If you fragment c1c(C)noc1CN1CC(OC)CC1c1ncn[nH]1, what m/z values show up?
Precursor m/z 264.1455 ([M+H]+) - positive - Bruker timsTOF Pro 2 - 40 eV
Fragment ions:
195.114  247 "C10H15N2O2+"; 181.109  176 "C8H13N4O+"; 163.088  684 "C9H11N2O+"; 149.083  68 "C7H9N4+"; 148.064  33 "C6H6N5+"; 135.093  148 "C8H11N2+"; 122.072  42 "C6H8N3+"; 120.057  156 "C6H6N3+"; 119.049  63; 108.082  35; 96.046  999 "C5H6NO+"; 94.066  73 "C6H8N+"; 92.051  37 "C6H6N+"; 86.061  128 "C4H8NO+"; 82.030  38 "C4H4NO+"; 80.051  126 "C5H6N+"
